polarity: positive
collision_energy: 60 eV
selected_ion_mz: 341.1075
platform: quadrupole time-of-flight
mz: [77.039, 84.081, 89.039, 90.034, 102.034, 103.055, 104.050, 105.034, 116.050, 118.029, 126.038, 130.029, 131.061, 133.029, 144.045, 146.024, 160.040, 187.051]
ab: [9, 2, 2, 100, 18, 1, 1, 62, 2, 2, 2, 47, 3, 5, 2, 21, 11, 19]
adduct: [M+H]+
precursor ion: C17H17N4O2S+
formula: C17H16N4O2S
smiles: Cc1nnc(-c2ccccc2C(=O)Nc2nc3c(s2)CCCC3)o1
